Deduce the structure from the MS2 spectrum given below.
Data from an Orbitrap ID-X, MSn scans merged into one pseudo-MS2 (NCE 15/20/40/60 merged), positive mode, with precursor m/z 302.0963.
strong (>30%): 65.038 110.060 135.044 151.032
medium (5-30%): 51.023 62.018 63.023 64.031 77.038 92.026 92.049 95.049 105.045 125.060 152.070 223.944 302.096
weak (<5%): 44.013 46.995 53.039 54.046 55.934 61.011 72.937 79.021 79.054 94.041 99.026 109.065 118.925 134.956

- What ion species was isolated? [M+H]+
- What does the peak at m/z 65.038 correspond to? C5H5+
- The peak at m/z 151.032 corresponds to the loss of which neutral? C8H9NO2
- Notable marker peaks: 135.044 = methylenedioxybenzyl or methoxybenzoyl; 77.038 = phenyl
- From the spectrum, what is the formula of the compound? C15H15N3O2S
- Sum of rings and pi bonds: 10
- Structure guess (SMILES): COc1ccc(C(=O)NC(=S)Nc2ncccc2C)cc1
